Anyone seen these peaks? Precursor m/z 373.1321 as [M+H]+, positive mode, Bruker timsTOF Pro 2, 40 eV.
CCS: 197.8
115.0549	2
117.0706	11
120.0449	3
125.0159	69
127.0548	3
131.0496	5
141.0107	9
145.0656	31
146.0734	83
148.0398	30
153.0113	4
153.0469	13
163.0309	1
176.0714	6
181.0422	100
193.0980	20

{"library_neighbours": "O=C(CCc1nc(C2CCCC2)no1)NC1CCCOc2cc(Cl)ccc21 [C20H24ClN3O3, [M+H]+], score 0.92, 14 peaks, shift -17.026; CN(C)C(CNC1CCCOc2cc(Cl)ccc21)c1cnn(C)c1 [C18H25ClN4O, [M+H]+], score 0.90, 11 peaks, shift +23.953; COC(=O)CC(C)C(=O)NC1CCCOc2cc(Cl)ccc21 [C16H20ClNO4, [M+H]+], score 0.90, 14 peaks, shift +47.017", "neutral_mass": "372.1241", "formula": "C20H21ClN2O3", "precursor_ion": "C20H22ClN2O3+", "smiles": "C(=O)(c1cccc(C(=O)NC2CCCOc3cc(Cl)ccc32)c1)N(C)C"}
